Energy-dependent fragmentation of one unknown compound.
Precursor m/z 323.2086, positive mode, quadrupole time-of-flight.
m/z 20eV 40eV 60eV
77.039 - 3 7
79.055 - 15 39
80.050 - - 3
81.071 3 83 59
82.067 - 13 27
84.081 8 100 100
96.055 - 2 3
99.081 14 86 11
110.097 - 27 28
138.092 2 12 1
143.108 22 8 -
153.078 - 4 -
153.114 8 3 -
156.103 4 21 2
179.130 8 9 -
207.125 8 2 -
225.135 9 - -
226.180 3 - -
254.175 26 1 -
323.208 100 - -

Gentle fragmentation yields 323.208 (C16H27N4O3+) as the main ion, while stronger fragmentation makes 84.081 (C5H10N+) the main ion.
Ion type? [M+H]+. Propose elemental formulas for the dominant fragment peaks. 254.175 C14H24NO3+; 156.103 C8H14NO2+; 143.108 C8H15O2+; 138.092 C8H12NO+; 110.097 C7H12N+; 99.081 C6H11O+; 84.081 C5H10N+; 82.067 C5H8N+. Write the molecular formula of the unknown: C16H26N4O3. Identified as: 2-[(oxan-2-yl)methoxy]-1-[3-(1H-1,2,4-triazol-1-yl)piperidin-1-yl]propan-1-one. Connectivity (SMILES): C1CCCOC1COC(C)C(=O)N1CCCC(n2cncn2)C1.
